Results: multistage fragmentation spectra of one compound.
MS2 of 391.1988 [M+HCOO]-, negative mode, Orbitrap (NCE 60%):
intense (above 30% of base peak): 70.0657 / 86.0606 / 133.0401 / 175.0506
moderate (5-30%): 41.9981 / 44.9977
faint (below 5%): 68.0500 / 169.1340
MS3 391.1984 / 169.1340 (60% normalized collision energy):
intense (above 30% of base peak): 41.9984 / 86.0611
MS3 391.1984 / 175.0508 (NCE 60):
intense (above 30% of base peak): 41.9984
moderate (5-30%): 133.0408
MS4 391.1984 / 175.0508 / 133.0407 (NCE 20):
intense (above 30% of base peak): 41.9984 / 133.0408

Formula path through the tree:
C19H27N4O5-, minus C10H10N2O4 gives C9H17N2O-
C19H27N4O5-, minus C10H20N2O3 gives C9H7N2O2-, minus C2H2O gives C7H5N2O-
{"formula": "C18H26N4O3", "smiles": "CC(=O)Nc1cccc(NC(=O)N2CCCN(C(=O)C(C)C)CC2)c1"}
